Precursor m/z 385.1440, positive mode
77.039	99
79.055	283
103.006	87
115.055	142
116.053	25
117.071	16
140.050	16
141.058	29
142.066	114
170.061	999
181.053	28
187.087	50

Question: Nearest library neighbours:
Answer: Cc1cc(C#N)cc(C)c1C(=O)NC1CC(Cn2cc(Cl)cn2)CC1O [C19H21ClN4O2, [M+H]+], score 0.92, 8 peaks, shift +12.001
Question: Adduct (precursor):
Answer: [M+H]+
Question: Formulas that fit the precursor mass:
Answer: C20H23F3O2S (-0.9 ppm), C20H21ClN4O2 (+3.7 ppm), C17H21FN2O7 (+9.0 ppm); 128 CHNOPSFCl formulas within 10 ppm
Question: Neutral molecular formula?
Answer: C20H21ClN4O2
Question: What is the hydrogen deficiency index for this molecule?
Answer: 12
Question: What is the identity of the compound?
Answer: rac-N-[(1R,2R)-4-[(4-chloro-1H-pyrazol-1-yl)methyl]-2-hydroxycyclopentyl]-4-(1-cyanocyclopropyl)benzamide
Question: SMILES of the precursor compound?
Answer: N#CC1(c2ccc(C(=O)NC3CC(Cn4cc(Cl)cn4)CC3O)cc2)CC1
Question: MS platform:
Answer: Bruker timsTOF Pro 2
Question: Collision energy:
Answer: 40 eV
Question: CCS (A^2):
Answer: 202.6
